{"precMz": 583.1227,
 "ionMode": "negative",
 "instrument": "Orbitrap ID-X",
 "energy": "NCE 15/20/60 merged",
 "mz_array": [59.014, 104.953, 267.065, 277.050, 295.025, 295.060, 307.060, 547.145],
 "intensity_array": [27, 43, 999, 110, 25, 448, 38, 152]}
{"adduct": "[M+Cl]-", "formula": "C26H28O13", "smiles": "O=c1c(-c2ccc(O)cc2)coc2c(C3OC(COC4OCC(O)C(O)C4O)C(O)C(O)C3O)c(O)ccc12", "name": "Puerarin 6''-O-xyloside", "main_genus": "Pueraria"}
